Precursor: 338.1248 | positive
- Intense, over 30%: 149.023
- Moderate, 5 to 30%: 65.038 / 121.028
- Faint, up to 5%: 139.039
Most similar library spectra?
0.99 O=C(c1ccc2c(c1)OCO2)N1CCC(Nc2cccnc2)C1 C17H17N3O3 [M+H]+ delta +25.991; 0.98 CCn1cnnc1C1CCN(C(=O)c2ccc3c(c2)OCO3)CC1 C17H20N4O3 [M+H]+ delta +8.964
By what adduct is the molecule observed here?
[M+H]+
Elemental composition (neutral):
C17H15N5O3
Molecular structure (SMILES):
Cn1cc(-c2nccnc2CNC(=O)c2ccc3c(c2)OCO3)cn1
MS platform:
Orbitrap ID-X
Energy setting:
60% (normalized)
